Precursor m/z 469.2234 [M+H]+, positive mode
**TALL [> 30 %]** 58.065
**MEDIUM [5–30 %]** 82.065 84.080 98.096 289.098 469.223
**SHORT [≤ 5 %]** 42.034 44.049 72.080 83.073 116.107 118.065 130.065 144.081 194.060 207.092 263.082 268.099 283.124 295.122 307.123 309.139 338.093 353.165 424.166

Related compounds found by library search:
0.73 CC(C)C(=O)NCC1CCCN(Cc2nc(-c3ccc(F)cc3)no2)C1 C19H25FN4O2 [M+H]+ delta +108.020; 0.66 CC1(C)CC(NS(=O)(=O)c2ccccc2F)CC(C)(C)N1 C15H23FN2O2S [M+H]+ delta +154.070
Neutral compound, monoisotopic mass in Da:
468.2161
Molecular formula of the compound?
C28H28N4O3
Major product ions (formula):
58.065 C3H8N+; 42.034 C2H4N+
State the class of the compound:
Phenylpropanoids and polyketides > Macrolactams
Name:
Ruboxistaurin
Structure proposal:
CN(C)CC1CCn2cc(c3ccccc32)C2=C(C(=O)NC2=O)c2cn(c3ccccc23)CCO1
Instrument:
Orbitrap ID-X
CE:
merged NCE 20/45/60
